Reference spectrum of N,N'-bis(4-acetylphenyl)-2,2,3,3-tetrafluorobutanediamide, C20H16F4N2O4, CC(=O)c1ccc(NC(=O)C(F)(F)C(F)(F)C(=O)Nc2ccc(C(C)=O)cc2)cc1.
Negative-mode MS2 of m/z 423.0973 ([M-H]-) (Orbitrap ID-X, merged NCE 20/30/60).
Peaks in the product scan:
mz: 423.0954,288.0271,262.0478,242.0416,222.0356,160.0392,134.0601,118.0289,92.0497,80.9950
intensity: 27,2,38,7,4,40,100,3,17,24
assignment: C20H15F4N2O4-,-,-,-,-,-,-,C2H4F4N-,-,-
